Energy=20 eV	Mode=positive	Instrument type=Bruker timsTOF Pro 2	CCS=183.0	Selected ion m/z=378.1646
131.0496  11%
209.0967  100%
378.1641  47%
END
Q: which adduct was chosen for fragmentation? [M+H]+
Molecule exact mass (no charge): 377.1562
Neutral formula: C22H23N3OS
For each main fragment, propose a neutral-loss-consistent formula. 209.0967 C15H13O+, 131.0496 C9H7O+
Output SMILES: O=C(c1ccccc1CCc1ccccc1)N1CCN(c2nccs2)CC1
